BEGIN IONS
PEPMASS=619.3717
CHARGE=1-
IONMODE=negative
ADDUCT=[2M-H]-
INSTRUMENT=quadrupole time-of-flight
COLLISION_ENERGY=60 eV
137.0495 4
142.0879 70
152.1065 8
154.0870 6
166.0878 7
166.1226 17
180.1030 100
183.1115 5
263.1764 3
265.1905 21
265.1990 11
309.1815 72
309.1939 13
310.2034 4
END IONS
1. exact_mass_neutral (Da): 310.1893
2. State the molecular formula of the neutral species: C16H26N2O4
3. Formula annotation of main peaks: 309.1815 C16H25N2O4-; 180.1030 C10H14NO2-; 142.0879 C7H12NO2-
4. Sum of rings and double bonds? 5
5. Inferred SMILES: CC(C)CN1CC(C(=O)NC2(C(=O)O)CCCCC2)CC1=O
